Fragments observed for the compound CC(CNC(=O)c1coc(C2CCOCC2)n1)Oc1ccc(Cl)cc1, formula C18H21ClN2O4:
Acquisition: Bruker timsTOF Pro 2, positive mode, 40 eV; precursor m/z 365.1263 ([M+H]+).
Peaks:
#Product m/z	int [%]
94.0656	8
96.0814	7
106.0658	6
122.0606	7
123.0681	2
124.0758	8
134.0604	8
150.0553	16
152.0709	18
162.0553	9
180.0657	100
198.0766	7
219.1127	4
237.1236	13
